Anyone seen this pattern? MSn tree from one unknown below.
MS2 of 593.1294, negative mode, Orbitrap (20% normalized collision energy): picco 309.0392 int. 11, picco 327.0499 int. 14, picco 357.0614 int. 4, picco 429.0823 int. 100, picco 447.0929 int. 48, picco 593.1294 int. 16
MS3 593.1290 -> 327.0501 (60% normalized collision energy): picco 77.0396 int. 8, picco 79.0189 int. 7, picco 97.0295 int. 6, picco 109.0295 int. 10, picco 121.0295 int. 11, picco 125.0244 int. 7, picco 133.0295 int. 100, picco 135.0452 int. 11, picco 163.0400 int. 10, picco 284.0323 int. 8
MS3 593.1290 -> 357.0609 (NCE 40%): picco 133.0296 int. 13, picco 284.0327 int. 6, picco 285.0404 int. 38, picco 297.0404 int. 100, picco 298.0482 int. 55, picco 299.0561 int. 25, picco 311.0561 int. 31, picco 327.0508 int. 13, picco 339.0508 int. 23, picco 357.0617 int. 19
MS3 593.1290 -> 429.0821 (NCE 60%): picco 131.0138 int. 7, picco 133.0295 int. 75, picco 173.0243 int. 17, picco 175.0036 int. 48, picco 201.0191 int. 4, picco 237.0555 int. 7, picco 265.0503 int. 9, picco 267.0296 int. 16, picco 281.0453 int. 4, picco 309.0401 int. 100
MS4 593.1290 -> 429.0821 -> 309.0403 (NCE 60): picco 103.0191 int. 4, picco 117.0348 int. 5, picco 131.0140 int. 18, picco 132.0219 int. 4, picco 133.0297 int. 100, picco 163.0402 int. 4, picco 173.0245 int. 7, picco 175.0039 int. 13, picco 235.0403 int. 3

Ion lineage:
C30H25O13- -(C13H14O6)-> C17H11O7-
C30H25O13- -(C12H12O5)-> C18H13O8-
C30H25O13- -(C9H8O3)-> C21H17O10- -(C4H8O4)-> C17H9O6-
Adduct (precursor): [M-H]-. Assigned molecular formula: C30H26O13. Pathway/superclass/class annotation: Shikimates and Phenylpropanoids > Flavonoids. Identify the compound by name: Orientin-2''-O-p-trans-coumarate. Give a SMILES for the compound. O=C(C=Cc1ccc(O)cc1)OC1C(c2c(O)cc(O)c3c(=O)cc(-c4ccc(O)c(O)c4)oc23)OC(CO)C(O)C1O.
